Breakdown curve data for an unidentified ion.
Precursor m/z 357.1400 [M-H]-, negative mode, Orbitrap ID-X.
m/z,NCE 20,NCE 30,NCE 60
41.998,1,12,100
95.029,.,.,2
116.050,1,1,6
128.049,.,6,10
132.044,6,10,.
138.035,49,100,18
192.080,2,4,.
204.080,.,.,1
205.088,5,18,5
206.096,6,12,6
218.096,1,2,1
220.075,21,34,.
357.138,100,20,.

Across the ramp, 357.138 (C23H18FN2O-) is the base peak at the low end and 41.998 (CNO-) at the high end.
Question: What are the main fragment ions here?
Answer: 220.075 C15H10NO-, 206.096 C15H12N-, 205.088 C15H11N-, 132.044 C8H6NO-, 128.049 C9H6N-, 41.998 CNO-
Question: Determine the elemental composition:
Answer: C23H19FN2O
Question: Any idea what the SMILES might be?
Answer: c1(C(CNC(=O)c2ccc(F)cc2)c2ccccc2)c[nH]c2ccccc12
